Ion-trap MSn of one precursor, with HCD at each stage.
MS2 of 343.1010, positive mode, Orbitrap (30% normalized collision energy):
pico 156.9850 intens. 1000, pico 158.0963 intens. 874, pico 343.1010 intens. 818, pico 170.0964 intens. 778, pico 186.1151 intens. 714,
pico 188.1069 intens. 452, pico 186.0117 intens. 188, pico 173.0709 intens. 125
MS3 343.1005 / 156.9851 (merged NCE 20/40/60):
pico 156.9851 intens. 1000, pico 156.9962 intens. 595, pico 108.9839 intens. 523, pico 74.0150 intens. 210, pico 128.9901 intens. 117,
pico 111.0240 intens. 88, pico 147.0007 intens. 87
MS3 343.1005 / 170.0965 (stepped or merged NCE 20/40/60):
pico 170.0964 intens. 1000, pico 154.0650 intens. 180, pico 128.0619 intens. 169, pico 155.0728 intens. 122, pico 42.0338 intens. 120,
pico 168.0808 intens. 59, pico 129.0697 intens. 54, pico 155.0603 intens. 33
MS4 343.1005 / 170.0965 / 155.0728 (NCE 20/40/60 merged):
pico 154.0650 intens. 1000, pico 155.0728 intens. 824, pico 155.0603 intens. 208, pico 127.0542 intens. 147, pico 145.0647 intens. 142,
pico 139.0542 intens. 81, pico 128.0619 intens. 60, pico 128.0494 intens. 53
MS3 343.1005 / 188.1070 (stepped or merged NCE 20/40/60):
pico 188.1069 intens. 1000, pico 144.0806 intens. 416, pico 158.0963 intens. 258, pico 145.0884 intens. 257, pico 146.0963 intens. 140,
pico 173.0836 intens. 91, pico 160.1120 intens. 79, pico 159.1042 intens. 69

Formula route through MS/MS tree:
C19H17ClFN2O+, minus C12H14N2 gives C7H3ClFO+
C19H17ClFN2O+, minus C7H5ClFNO gives C12H12N+, minus CH3 gives C11H9N+
Adduct: [M+H]+. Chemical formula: C19H16ClFN2O. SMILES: Cn1cc2c3c(cccc31)CN(C(=O)c1cc(F)ccc1Cl)CC2. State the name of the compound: (2-CHLORO-5-FLUOROPHENYL)(1-METHYL-1,3,4,6-TETRAHYDRO-5H-AZEPINO[5,4,3-CD]INDOL-5-YL)METHANONE.
